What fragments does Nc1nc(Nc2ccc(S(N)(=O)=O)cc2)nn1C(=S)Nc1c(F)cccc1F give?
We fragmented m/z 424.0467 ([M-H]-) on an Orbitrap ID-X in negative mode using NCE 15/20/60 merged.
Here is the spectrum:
mz: 77.965 intensity: 12; mz: 117.045 intensity: 8; mz: 173.070 intensity: 6; mz: 174.078 intensity: 23; mz: 189.065 intensity: 4; mz: 196.018 intensity: 10; mz: 253.050 intensity: 100
